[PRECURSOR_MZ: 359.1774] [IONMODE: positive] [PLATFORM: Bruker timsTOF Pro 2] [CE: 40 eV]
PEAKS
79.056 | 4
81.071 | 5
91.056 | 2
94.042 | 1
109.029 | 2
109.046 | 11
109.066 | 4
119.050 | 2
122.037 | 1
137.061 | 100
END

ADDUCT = [M+H]+
FORMULA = C20H23FN2O3
FRAGMENTS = 109.046 C7H6F+, 81.071 C6H9+
DIAGNOSTIC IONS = 109.046 = fluorobenzyl
SMILES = CC(C)c1occc1C(=O)N1CCN(C(=O)Cc2ccccc2F)CC1
